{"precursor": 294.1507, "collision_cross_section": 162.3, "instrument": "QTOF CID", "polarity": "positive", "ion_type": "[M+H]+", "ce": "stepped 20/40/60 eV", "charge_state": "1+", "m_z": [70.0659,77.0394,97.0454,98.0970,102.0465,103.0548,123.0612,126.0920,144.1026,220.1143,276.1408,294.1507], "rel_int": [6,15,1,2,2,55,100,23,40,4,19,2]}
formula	C16H20FNO3
smiles	C(C)(CN(C(=O)C(C)c1ccccc1F)C1CC1)C(=O)O
